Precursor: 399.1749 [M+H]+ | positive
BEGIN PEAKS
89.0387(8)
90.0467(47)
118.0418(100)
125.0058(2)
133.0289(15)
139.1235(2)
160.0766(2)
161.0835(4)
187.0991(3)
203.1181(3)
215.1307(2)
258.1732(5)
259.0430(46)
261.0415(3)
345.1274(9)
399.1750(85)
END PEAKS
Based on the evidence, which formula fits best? C22H26N2O3S. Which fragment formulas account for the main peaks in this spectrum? 345.1274 C18H21N2O3S+; 259.0430 C14H11O3S+; 118.0418 C8H6O+; 90.0467 C7H6+; 89.0387 C7H5+. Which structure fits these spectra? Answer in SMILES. O=C(c1ccc(CS(=O)(=O)c2ccccc2)cc1)N1CCN(CC2CC2)CC1. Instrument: Bruker timsTOF Pro 2. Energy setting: 20/40/60 eV combined. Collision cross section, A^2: 208.7.
